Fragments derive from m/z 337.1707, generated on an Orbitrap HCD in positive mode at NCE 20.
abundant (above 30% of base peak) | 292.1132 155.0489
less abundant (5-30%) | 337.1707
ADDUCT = [M+H]+
FORMULA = C21H21FN2O
NEUTRAL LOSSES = C2H7N (dimethylamine or ethylamine) to 292.1132
SMILES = c1cc(C(CNC(=O)c2ccc3ccccc3c2)N(C)C)ccc1F
